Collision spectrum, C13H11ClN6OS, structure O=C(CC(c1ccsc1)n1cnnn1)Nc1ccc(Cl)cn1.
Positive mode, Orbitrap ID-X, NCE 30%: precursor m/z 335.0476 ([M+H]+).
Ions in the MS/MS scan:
S, >30%: 137.0055 [C7H5OS+] 129.0213 [C5H6ClN2+]
M, 5-30%: 265.0193 [C12H10ClN2OS+] 247.0088 [C12H8ClN2S+] 223.0091 155.0006 [C6H4ClN2O+]
W, <5%: 111.0262 [C6H7S+]
